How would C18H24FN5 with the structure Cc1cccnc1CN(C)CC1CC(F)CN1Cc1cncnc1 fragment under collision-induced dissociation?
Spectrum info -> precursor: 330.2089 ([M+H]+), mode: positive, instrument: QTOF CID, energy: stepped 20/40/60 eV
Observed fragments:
# Medium, 5–30 %
330.2098,66.0340
# Tall, > 30 %
194.1098,93.0450
